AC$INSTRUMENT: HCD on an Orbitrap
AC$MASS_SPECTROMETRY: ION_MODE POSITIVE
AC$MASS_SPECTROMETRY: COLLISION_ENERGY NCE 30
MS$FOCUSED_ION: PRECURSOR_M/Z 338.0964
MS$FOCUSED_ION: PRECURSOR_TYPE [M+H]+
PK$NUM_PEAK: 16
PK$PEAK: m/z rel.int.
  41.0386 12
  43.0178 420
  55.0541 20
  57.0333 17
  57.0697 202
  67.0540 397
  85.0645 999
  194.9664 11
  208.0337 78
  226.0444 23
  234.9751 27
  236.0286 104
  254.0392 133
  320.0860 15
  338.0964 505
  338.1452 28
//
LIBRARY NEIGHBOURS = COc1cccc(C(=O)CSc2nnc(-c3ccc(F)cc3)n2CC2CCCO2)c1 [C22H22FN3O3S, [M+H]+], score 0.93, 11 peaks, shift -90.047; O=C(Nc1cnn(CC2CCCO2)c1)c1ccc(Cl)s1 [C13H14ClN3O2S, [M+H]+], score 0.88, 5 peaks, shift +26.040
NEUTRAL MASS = 337.0896
FORMULA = C15H16FN3O3S
PRECURSOR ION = C15H17FN3O3S+
SMILES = O=C(O)CSc1nnc(-c2ccc(F)cc2)n1CC1CCCO1
